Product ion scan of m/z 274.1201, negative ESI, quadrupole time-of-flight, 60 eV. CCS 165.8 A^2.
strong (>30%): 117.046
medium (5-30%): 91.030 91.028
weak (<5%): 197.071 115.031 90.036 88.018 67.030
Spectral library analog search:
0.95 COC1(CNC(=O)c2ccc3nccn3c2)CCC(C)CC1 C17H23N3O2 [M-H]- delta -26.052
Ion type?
[M-H]-
Which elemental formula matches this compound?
C14H17N3O3
What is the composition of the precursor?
C14H16N3O3-
Determine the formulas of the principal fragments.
117.046 C7H5N2-
double_bond_equivalents:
8
Proposed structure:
CC(C)(CCC(=O)O)NC(=O)c1ccc2nccn2c1
